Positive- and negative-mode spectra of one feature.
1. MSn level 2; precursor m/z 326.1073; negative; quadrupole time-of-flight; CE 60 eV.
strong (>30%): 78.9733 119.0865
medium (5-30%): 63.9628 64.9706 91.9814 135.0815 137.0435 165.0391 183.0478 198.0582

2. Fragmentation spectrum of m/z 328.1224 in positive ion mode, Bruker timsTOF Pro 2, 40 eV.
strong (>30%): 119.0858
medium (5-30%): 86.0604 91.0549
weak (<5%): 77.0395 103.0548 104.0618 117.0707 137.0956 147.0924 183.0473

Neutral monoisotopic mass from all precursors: 327.1146 from 326.1073 as [M-H]-, 327.1151 from 328.1224 as [M+H]+.
{"formula": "C15H21NO5S", "fragments": "from the [M+H]+ precursor, 119.0858 C9H11+, 117.0707 C9H9+, 86.0604 C4H8NO+", "smiles": "Cc1cc(C)c(S(=O)(=O)N2CCOCC2CC(=O)O)c(C)c1"}
